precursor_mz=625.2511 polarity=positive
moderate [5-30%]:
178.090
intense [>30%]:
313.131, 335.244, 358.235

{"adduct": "[2M+H]+", "neutral_mass": "312.1222", "formula": "C16H16N4O3", "fragments": "313.131 C16H17N4O3+", "instrument": "Bruker timsTOF Pro 2", "collision_energy": "40 eV", "ccs": "247.3"}
